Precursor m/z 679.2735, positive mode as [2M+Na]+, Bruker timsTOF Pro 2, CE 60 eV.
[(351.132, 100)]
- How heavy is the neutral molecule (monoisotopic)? 328.1423
- Neutral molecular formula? C18H20N2O4
- Main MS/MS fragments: 351.132 C18H20N2NaO4+
- 2D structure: Cc1ccc(CC(=O)N2CCN(C(=O)c3ccco3)CC2)cc1O
